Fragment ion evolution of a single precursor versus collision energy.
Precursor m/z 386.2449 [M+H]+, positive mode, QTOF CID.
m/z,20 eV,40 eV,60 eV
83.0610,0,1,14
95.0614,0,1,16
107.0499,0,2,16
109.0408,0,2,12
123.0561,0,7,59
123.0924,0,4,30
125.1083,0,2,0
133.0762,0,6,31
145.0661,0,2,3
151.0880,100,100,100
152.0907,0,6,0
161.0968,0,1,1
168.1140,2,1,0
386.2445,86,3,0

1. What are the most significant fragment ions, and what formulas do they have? 151.0880 C8H11N2O+; 133.0762 C8H9N2+; 123.0924 C7H11N2+; 123.0561 C6H7N2O+; 109.0408 C5H5N2O+; 107.0499 C7H7O+; 83.0610 C4H7N2+
2. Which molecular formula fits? C22H31N3O3
3. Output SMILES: CCOc1ccc(C2(CNC(=O)c3cn(C)nc3C(C)C)CCOCC2)cc1
